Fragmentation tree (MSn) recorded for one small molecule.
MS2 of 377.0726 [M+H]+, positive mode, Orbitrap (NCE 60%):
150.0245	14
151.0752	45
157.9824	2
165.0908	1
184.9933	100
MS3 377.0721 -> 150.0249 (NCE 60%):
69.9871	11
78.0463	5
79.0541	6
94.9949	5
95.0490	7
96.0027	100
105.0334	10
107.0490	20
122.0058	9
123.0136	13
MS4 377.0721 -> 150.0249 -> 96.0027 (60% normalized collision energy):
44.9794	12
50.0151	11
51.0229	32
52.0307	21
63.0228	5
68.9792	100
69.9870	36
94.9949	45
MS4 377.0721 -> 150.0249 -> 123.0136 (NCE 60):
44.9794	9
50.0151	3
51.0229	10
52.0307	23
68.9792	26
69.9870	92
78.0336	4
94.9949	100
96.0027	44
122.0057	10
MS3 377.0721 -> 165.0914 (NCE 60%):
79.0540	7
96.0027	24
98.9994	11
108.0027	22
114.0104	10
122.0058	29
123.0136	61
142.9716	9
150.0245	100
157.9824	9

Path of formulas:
C18H18ClN2O3S+ -(C11H12ClO3)-> C7H6N2S+ -(C2H2N2)-> C5H4S+
C18H18ClN2O3S+ -(C11H12ClO3)-> C7H6N2S+ -(CHN)-> C6H5NS+
C18H18ClN2O3S+ -(C8H5ClN2OS)-> C10H13O2+
formula	C18H17ClN2O3S
class	Benzene and substituted derivatives / Methoxybenzenes
smiles	COc1ccc(CCC(=O)Nc2nc3ccc(Cl)cc3s2)cc1OC
